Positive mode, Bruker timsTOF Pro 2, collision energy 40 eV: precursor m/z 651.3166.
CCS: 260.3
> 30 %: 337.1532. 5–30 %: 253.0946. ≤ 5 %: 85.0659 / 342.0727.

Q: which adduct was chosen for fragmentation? [2M+Na]+. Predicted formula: C18H22N2O3. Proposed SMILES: COC1(c2noc(-c3ccc(C4CCCOC4)cc3)n2)CCC1.
